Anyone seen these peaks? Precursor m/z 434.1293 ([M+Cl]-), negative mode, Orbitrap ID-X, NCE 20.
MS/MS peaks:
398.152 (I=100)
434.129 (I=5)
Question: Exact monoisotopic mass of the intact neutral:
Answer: 399.1594
Question: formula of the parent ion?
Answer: C21H22ClFN3O4-
Question: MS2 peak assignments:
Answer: 398.152 C21H21FN3O4-
Question: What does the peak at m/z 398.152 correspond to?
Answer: C21H21FN3O4-
Question: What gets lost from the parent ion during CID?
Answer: ClH (hydrogen chloride) to 398.152
Question: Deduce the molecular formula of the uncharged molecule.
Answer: C21H22FN3O4
Question: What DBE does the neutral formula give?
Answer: 12
Question: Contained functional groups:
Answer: amide, benzene ring, aryl fluoride
Question: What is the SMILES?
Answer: NC(=O)C1(CNC(=O)c2cccc(NC(=O)c3ccc(F)cc3)c2)CCOCC1
